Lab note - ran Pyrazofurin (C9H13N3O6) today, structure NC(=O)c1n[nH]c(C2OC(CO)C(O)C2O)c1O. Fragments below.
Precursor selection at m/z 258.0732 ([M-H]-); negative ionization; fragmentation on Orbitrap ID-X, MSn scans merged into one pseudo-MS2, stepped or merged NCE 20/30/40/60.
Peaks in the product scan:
strong (>30%): 168.041 [C6H6N3O3-] 125.035 [C5H5N2O2-] 41.998 [CNO-]
medium (5-30%): 98.025 258.072 [C9H12N3O6-] 150.031 [C6H4N3O2-] 151.015 [C6H3N2O3-] 68.014 [C3H2NO-] 79.019 [C5H3O-] 123.009 70.030 198.051 [C7H8N3O4-]
